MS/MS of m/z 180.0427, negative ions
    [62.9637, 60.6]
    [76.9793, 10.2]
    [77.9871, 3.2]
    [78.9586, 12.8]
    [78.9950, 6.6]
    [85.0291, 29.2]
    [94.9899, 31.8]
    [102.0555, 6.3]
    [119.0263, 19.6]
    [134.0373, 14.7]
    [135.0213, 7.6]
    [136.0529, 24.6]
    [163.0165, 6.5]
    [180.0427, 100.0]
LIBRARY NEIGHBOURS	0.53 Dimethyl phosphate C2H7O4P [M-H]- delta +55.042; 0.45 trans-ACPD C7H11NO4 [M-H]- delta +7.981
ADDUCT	[M-H]-
CANDIDATE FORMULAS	C5H12NO4P (-2.3 ppm), C6H12ClNO3 (-3.3 ppm)
FORMULA	C5H12NO4P
FRAGMENTS	136.0529 C4H11NO2P-; 134.0373 C4H9NO2P-; 119.0263 C4H8O2P-; 85.0291 C4H5O2-; 62.9637 O2P-
RDBE	1
CLASS	Amino acids, peptides, and analogues
NP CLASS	Amino acids and Peptides; Small peptides; Aminoacids
NAME	Phosphinothricin
SMILES	CP(=O)(O)CCC(N)C(=O)O
MAIN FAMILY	Streptomycetaceae
INSTRUMENT	Orbitrap ID-X
COLLISION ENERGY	NCE 20/30/60 merged
